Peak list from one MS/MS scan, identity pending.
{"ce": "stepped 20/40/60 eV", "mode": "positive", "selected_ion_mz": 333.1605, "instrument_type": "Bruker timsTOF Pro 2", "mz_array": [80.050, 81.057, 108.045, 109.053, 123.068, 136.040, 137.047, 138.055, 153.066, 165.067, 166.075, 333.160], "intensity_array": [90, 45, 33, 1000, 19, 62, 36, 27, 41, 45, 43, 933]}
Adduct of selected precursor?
[M+H]+
What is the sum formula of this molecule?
C21H20N2O2
Putative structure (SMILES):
Cn1cc(C(=O)NCC(c2ccccc2)c2ccccc2)ccc1=O
What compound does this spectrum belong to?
N-(2,2-diphenylethyl)-1-methyl-6-oxo-1,6-dihydropyridine-3-carboxamide
